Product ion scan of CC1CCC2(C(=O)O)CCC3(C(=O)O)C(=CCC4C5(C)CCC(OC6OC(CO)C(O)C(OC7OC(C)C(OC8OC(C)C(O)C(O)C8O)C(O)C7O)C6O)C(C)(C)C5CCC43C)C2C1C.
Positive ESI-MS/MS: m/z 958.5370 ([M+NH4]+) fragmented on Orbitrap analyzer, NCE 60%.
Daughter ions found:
85.0281  1.000
71.0488  0.602
83.0488  0.558
111.0437  0.196
107.0855  0.176
95.0852  0.161
105.0698  0.144
119.0857  0.140
121.1010  0.115
